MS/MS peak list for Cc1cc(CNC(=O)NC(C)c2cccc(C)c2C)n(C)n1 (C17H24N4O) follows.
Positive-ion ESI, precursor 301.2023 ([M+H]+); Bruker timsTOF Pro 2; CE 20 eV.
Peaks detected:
Intense (>30%)	301.2027, 133.1019
Moderate (5-30%)	152.0825, 97.0769, 169.1090
Faint (<5%)	109.0769
Collision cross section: 174.9
